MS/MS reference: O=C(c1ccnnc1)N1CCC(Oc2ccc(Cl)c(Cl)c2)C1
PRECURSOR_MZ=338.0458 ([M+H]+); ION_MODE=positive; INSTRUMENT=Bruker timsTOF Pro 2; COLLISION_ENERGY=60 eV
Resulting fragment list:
68.0499 10 = C4H6N+
78.0348 5 = C5H4N+
80.0377 65 = C4H4N2+
80.0503 15 = C5H6N+
81.0456 18 = C4H5N2+
82.0296 35 = C4H4NO+
91.0298 4 = C5H3N2+
93.0454 8
94.0534 5
94.0657 4
106.0409 8
107.0248 7 = C5H3N2O+
107.0609 6
108.0324 12
108.0561 5 = C5H6N3+
109.0402 83 = C5H5N2O+
118.0405 17 = C6H4N3+
136.0512 100 = C6H6N3O+
148.0505 19 = C7H6N3O+
158.9768 4 = C7H5Cl2+
